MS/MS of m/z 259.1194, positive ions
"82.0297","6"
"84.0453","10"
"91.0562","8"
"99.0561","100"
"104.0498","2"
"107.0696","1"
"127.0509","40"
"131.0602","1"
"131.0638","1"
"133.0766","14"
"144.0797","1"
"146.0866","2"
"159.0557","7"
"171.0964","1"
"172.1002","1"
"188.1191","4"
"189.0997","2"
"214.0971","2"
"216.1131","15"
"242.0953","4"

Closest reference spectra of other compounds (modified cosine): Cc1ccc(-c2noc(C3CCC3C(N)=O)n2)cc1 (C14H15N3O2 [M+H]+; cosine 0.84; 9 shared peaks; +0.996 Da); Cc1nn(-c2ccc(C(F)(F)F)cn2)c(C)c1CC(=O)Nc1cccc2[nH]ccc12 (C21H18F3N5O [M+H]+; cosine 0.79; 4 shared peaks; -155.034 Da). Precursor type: [M+H]+. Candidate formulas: C13H14N4O2 (+1.7 ppm), C7H20Cl2N6 (-2.0 ppm), C13H22OS2 (+3.5 ppm), C12H19ClN2O2 (-5.4 ppm), C6H19FN6S2 (+9.5 ppm); 17 CHNOPSFCl formulas within 10 ppm. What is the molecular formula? C13H14N4O2. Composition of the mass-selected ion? C13H15N4O2+. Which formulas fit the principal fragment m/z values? 216.1131 C12H14N3O+; 133.0766 C8H9N2+; 99.0561 C4H7N2O+. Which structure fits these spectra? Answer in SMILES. Cc1ccc(-c2noc(C3(NC(N)=O)CC3)n2)cc1. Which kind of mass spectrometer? Bruker timsTOF Pro 2. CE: 20/40/60 eV combined. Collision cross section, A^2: 159.7.
